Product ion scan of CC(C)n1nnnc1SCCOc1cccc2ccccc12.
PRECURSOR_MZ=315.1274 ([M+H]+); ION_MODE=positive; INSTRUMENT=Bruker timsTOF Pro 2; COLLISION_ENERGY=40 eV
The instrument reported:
- abundant (above 30% of base peak): 129.0236
- less abundant (5-30%): 128.0627	171.0804	175.0221
- low abundance (below 5%): 72.9871	101.0179	115.0556	127.0551	143.0501	143.0866	145.0655	147.0272	153.0705
